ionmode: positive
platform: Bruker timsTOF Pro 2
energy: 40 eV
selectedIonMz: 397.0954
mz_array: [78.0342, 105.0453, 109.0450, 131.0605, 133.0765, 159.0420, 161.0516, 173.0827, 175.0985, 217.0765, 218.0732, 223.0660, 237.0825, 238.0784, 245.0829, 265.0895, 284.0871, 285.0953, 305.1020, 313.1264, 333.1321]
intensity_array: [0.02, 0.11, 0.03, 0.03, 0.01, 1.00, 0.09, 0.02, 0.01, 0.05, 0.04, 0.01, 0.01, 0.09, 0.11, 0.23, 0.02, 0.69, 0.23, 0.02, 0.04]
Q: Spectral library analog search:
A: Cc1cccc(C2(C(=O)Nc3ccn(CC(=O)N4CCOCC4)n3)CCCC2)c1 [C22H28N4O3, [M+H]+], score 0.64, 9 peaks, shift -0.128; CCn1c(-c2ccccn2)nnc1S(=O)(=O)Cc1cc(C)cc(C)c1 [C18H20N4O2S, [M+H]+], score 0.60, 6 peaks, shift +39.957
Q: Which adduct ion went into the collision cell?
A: [M+H]+
Q: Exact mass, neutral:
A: 396.0868
Q: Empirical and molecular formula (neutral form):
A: C17H15F3N4O2S
Q: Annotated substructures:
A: sulfone; benzene ring; pyridine; trifluoromethyl
Q: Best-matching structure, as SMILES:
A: CCn1c(-c2ccccn2)nnc1S(=O)(=O)Cc1cccc(C(F)(F)F)c1
